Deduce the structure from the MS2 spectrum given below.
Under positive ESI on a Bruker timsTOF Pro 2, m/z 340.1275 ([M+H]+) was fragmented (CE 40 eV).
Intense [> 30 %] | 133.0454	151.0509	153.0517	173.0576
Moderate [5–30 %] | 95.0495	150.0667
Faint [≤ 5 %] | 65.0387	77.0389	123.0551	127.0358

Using [M+H]+, the arithmetic 340.1275 - 1.0073 gives 339.1202 Da for M.
64 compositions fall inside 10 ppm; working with C16H16F3N3O2 (+2.2 ppm; RDBE 9).
Given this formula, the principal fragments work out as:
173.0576 C9H8F3+, loss of C7H9N3O2
151.0509 C7H7N2O2+, loss of C9H10F3N
150.0667 C7H8N3O+, loss of C9H9F3O
123.0551 C6H7N2O+, loss of C10H10F3NO
77.0389 C6H5+, loss of C10H12F3N3O2; phenyl
Thus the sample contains 5,6-dimethyl-3-oxo-N-{2-[4-(trifluoromethyl)phenyl]ethyl}-2,3-dihydropyridazine-4-carboxamide (C16H16F3N3O2), drawn as Cc1n[nH]c(=O)c(C(=O)NCCc2ccc(C(F)(F)F)cc2)c1C.
